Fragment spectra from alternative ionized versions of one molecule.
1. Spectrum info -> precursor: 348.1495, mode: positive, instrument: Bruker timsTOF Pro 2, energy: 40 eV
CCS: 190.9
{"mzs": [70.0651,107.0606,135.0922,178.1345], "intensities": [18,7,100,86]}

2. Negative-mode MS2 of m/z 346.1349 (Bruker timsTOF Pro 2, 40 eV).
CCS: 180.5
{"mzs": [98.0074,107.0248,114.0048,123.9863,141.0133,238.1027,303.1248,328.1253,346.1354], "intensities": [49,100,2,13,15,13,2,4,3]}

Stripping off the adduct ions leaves 347.1422 from 348.1495 as [M+H]+; 347.1422 from 346.1349 as [M-H]-.
{"formula": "C16H21N5O2S", "fragments": "from the [M-H]- precursor, 328.1253 C16H18N5OS-; 238.1027 C11H16N3OS-; 141.0133 C5H5N2OS-; 123.9863 C5H2NOS-; 98.0074 C4H4NS-", "smiles": "Cn1cc(C2CCN(CC(=O)Nc3sccc3C(N)=O)CC2)cn1"}
